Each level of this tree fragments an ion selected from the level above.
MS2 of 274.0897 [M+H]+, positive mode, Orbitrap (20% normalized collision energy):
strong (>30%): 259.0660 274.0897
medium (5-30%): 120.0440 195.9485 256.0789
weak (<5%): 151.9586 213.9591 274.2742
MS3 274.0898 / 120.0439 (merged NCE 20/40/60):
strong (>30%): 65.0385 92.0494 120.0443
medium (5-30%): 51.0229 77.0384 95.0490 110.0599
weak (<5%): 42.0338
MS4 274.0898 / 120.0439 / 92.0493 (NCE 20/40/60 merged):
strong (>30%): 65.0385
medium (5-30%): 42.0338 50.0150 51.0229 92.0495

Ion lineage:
C15H16NO2S+, minus C8H10OS gives C7H6NO+, minus CO gives C6H6N+
formula: C15H15NO2S
smiles: Cc1ccc(C(=O)Cc2ccc([S+](C)[O-])cc2)cn1
